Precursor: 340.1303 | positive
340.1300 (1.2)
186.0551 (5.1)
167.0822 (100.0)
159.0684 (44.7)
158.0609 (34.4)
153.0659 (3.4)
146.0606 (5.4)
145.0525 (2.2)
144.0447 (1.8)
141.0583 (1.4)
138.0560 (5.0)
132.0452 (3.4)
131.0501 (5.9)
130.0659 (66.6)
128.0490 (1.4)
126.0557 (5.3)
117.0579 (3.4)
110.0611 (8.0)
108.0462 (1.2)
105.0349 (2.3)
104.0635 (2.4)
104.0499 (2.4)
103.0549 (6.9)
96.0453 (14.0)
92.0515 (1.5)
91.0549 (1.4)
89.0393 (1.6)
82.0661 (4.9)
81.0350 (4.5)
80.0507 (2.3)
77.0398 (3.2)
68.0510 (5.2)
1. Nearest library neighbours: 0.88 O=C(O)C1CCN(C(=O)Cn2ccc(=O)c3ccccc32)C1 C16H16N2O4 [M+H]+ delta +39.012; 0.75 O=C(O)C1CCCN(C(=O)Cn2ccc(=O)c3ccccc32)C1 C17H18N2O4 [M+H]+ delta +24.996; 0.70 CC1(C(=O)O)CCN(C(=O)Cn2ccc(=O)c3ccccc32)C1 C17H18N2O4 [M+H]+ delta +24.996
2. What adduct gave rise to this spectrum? [M+H]+
3. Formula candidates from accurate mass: C18H17N3O4 (+3.3 ppm), C16H19F2N3OS (+3.9 ppm), C10H19ClF5N5 (-5.6 ppm), C11H19F6N3S (+7.8 ppm); 59 CHNOPSFCl formulas within 10 ppm
4. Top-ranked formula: C18H17N3O4
5. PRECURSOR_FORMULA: C18H18N3O4+
6. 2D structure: CN1C(=O)C2CN(C(=O)Cn3ccc(=O)c4ccccc43)CC2C1=O
7. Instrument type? Bruker timsTOF Pro 2
8. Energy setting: 60 eV
9. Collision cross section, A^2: 176.6
